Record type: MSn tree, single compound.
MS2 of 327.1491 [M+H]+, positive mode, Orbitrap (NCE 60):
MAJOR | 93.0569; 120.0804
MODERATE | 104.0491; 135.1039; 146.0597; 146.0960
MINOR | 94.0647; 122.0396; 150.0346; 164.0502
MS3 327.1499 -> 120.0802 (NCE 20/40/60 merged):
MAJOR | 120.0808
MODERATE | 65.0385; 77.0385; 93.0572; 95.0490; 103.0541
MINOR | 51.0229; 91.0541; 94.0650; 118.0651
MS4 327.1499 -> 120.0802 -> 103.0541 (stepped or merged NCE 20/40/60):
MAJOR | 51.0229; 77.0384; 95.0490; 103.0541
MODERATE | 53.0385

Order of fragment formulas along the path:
C19H20FN2O2+ -(C11H10FNO2)-> C8H10N+ -(H3N)-> C8H7+
Question: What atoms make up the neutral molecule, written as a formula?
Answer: C19H19FN2O2
Question: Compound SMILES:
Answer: CC(C)c1ccc(NC2CC(=O)N(c3ccc(F)cc3)C2=O)cc1
